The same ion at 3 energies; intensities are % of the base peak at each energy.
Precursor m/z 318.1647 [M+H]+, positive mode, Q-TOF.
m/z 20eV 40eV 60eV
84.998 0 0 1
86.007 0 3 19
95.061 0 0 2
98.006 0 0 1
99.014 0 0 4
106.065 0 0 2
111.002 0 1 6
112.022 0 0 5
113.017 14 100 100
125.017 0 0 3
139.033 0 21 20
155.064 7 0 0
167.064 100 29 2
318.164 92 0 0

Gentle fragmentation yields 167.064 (C8H11N2S+) as the main ion, while stronger fragmentation makes 113.017 (C4H5N2S+) the main ion.
Question: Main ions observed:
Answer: 167.064 C8H11N2S+, 139.033 C6H7N2S+, 113.017 C4H5N2S+, 86.007 C3H4NS+
Question: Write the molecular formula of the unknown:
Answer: C17H23N3OS
Question: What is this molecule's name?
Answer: 3-(3-{[1-(1,3-thiazol-2-yl)piperidin-4-yl]amino}phenyl)propan-1-ol
Question: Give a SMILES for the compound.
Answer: OCCCc1cccc(NC2CCN(c3nccs3)CC2)c1
